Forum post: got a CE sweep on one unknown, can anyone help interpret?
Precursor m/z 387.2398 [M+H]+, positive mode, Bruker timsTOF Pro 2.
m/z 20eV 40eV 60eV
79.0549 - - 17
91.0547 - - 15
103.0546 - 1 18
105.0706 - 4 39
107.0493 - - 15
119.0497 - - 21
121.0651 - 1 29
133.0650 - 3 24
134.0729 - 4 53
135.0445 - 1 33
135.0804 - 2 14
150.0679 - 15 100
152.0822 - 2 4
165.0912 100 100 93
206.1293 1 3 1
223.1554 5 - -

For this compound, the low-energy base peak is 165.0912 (C10H13O2+) and the high-energy base peak is 150.0679 (C7H8N3O+).
{"fragments": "165.0912 C10H13O2+, 150.0679 C7H8N3O+, 135.0804 C9H11O+, 135.0445 C8H7O2+, 134.0729 C7H8N3+, 133.0650 C9H9O+, 121.0651 C8H9O+, 119.0497 C8H7O+", "formula": "C21H30N4O3", "smiles": "CCn1ccnc(N2CCC(NC(C)c3ccc(OC)c(OC)c3)CC2)c1=O"}
